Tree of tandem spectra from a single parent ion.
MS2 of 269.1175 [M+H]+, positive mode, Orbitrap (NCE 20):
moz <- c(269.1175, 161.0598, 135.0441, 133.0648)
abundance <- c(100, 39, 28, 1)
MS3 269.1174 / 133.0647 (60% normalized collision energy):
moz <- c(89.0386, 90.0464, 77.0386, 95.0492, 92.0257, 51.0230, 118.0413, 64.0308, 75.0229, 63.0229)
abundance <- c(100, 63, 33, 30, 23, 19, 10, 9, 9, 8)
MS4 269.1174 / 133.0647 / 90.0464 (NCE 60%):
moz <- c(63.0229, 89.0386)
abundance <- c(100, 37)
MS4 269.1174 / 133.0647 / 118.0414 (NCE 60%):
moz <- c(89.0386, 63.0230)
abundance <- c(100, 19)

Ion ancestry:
C17H17O3+, minus C8H8O2 gives C9H9O+, minus C2H3O gives C7H6+
C17H17O3+, minus C8H8O2 gives C9H9O+, minus CH3 gives C8H6O+
Question: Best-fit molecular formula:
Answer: C17H16O3
Question: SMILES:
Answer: COc1ccc(C=CC(=O)c2ccc(OC)cc2)cc1
Question: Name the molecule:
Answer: 4,4'-Dimethoxychalcone
